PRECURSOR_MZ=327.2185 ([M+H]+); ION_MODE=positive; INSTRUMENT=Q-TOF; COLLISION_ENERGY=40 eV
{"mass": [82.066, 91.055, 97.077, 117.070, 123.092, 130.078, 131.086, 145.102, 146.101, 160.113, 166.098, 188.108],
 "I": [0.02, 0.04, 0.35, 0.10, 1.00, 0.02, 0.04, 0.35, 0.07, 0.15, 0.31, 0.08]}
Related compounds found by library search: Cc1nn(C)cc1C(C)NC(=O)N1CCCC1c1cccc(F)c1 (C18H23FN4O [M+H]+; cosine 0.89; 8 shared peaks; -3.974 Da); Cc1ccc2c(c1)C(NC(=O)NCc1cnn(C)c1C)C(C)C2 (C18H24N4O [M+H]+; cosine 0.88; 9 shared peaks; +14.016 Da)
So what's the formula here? C19H26N4O
Fragment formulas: 188.108 C12H14NO+; 166.098 C8H12N3O+; 160.113 C11H14N+; 145.102 C11H13+; 131.086 C10H11+; 123.092 C7H11N2+; 117.070 C9H9+; 97.077 C5H9N2+
Substructure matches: urea, benzene ring, pyrrolidine, pyrazole
Which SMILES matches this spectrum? Cc1c(C(C)NC(=O)N2CCC(c3ccccc3)C2C)cnn1C
